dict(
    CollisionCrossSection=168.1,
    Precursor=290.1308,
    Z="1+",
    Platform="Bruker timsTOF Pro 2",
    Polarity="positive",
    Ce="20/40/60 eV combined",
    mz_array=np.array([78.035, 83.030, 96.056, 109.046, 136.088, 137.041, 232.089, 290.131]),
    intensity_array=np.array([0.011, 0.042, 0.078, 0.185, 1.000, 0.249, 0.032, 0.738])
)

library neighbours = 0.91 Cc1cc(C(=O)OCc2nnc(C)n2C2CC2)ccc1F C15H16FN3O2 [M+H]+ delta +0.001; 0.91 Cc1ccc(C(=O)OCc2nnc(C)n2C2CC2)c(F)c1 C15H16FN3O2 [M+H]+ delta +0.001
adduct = [M+H]+
candidate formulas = C15H16FN3O2 (+3.0 ppm), C12H20ClF4N (+5.1 ppm), C7H20FN5O4S (+5.3 ppm), C10H14F3N7 (-9.5 ppm); 25 CHNOPSFCl formulas within 10 ppm
formula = C15H16FN3O2
diagnostic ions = 109.046 = fluorobenzyl
smiles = Cc1ccc(C(=O)OCc2nnc(C)n2C2CC2)cc1F
